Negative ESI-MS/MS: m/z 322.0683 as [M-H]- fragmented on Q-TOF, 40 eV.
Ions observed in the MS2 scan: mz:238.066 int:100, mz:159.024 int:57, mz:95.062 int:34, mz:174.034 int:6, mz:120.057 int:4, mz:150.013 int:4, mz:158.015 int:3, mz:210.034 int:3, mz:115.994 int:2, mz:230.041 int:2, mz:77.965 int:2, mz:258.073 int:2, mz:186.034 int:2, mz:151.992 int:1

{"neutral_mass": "323.0751", "formula": "C11H15F2N3O4S", "fragments": "238.066 C10H12N3O2S-; 159.024 C5H7N2O2S-; 95.062 C5H7N2-", "rdbe": "5", "smiles": "FC1(F)CCN(S(=O)(=O)c2cnn(CC)c2)CC1C(=O)O"}
